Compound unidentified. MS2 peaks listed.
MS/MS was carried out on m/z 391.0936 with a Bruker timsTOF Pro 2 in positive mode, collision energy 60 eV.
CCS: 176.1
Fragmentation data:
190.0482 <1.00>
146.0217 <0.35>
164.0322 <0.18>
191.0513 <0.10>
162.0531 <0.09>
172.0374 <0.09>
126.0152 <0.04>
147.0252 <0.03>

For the [M+H]+ case the neutral comes to 391.0936 - 1.0073 = 390.0863 Da.
Mass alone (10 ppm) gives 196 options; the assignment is C16H17F3N2O4S, error +0.5 ppm, RDBE 8.
Peak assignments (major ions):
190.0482 C8H7F3NO+, loss of C8H11NO3S
172.0374 C8H5F3N+, loss of C8H13NO4S
164.0322 C6H5F3NO+, loss of C10H13NO3S
162.0531 C7H7F3N+, loss of C9H11NO4S
146.0217 C6H3F3N+, loss of C10H15NO4S
126.0152 C6H2F2N+, loss of C10H16FNO4S
Product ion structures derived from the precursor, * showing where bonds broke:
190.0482 *CCn1cc(C(F)(F)F)ccc1=O
164.0322 *n1cc(C(F)(F)F)ccc1=O
Assigned: N,N-dimethyl-4-{2-[2-oxo-5-(trifluoromethyl)-1,2-dihydropyridin-1-yl]ethoxy}benzene-1-sulfonamide / C16H17F3N2O4S / CN(C)S(=O)(=O)c1ccc(OCCn2cc(C(F)(F)F)ccc2=O)cc1
